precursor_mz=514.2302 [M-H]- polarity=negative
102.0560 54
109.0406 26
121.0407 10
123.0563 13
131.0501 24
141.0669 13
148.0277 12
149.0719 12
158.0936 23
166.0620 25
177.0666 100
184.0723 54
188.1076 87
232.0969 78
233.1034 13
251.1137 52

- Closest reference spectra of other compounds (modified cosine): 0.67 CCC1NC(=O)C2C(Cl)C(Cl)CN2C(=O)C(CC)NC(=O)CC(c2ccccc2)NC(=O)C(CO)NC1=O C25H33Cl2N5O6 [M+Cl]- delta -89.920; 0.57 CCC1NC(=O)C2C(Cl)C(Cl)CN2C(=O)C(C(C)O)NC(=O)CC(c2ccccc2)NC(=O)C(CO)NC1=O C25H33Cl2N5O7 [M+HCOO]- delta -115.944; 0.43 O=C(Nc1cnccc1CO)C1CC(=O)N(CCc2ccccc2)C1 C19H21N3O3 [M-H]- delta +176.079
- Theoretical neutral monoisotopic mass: 515.2380
- Formulas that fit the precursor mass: C25H41NO6S2 (-0.1 ppm), C25H33N5O7 (-1.0 ppm), C25H42Cl2F3NS (+1.5 ppm), C18H39ClN7O6P (-2.6 ppm); 122 CHNOPSFCl formulas within 5 ppm
- what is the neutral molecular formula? C25H33N5O7
- Is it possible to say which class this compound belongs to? Peptidomimetics / Hybrid peptides
- Translate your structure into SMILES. CCC(NC(=O)CC(NC(=O)C(CO)NC(=O)C(CC)NC(=O)c1ccc[nH]1)c1ccccc1)C(=O)O
- Identify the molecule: Asterinin D
- Family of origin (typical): Asteraceae
- MS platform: Orbitrap ID-X
- Collision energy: NCE 45
